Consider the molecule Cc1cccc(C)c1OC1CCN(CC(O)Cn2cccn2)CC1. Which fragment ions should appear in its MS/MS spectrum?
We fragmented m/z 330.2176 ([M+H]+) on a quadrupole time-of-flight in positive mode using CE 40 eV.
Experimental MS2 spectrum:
262.1809 (4, C16H24NO2+), 141.1155 (5, C8H15NO+), 140.1078 (4, C8H14NO+), 125.0713 (100, C6H9N2O+), 123.1047 (4, C8H13N+), 122.0971 (4, C8H12N+), 107.0607 (5, C6H7N2+), 100.0757 (3, C5H10NO+), 98.0968 (13, C6H12N+), 81.0452 (4, C4H5N2+)
CCS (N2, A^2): 181.6
